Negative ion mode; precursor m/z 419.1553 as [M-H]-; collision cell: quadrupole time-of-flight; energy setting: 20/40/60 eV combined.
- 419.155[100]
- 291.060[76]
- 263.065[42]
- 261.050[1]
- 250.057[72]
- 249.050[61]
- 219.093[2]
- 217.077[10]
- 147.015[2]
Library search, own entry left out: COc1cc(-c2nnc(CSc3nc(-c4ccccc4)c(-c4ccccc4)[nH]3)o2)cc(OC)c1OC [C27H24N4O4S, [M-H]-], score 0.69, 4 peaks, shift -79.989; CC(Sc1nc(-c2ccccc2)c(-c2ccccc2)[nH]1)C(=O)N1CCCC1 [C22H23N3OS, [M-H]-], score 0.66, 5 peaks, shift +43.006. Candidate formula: C23H24N4O2S. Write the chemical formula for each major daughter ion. 291.060 C17H11N2OS-, 263.065 C16H11N2S-, 250.057 C15H10N2S-, 249.050 C15H9N2S-, 217.077 C15H9N2-. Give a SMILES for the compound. NC(=O)C1CCN(C(=O)CSc2nc(-c3ccccc3)c(-c3ccccc3)[nH]2)CC1.
